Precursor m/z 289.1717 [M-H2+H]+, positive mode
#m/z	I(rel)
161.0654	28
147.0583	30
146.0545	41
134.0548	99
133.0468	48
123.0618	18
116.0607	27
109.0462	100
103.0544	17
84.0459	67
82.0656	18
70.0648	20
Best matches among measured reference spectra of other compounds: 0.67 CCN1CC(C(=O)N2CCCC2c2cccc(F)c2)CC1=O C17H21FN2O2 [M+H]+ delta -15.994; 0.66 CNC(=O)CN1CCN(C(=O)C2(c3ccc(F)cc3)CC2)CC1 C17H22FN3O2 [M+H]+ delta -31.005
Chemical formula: C17H23FN2O
Name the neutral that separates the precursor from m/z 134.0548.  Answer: C8H15N2O
What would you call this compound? 5-(2-{[3-(4-fluorophenyl)-3-methylcyclobutyl]amino}ethyl)pyrrolidin-2-one
SMILES: c1(C2(C)CC(NCCC3CCC(=O)N3)C2)ccc(F)cc1
Instrument: Bruker timsTOF Pro 2
Energy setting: 60 eV
